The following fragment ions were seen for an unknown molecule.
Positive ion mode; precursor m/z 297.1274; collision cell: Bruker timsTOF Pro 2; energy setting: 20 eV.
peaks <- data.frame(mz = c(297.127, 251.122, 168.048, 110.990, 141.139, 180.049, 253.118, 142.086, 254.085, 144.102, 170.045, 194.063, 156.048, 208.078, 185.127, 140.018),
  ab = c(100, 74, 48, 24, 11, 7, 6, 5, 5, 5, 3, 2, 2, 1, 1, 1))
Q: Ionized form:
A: [M+H]+
Q: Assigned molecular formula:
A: C14H20N2O3S
Q: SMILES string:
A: CCC(C(=O)O)N1CCCN(C(=O)c2ccsc2)CC1
